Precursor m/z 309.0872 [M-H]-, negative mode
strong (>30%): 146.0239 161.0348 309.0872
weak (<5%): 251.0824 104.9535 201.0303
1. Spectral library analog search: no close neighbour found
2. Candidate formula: C17H14N2O4
3. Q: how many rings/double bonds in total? 12
4. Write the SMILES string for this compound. Cc1ccccc1OCC(=O)NN1C(=O)c2ccccc2C1=O
5. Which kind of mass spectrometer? Orbitrap ID-X
6. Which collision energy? 20% (normalized)
